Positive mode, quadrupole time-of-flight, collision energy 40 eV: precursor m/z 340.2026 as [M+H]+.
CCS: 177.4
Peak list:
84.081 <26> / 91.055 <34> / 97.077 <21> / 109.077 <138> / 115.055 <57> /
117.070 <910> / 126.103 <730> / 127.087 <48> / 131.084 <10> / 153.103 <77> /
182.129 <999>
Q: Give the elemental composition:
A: C20H25N3O2
Q: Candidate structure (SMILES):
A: CCc1nc(C2CCCN(C(=O)CC3CCc4ccccc43)C2)no1
Q: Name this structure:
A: 2-(2,3-dihydro-1H-inden-1-yl)-1-[3-(5-ethyl-1,2,4-oxadiazol-3-yl)piperidin-1-yl]ethan-1-one
